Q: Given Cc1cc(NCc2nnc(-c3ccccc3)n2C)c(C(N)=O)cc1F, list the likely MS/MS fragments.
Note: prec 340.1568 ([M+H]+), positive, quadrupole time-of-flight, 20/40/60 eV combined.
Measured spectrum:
high: 172.087 [C10H10N3+] 160.088 164.051 [C9H7FNO+] 118.066 [C8H8N+] 340.157 [C18H19FN5O+] 323.131 [C18H16FN4O+]
mid: 109.045 [C7H6F+] 119.064 77.039 [C6H5+] 181.078 [C9H10FN2O+] 136.056 [C8H7FN+]
low: 134.040 [C8H5FN+] 297.152 [C17H18FN4+] 103.055 137.040 [C8H6FO+] 83.030
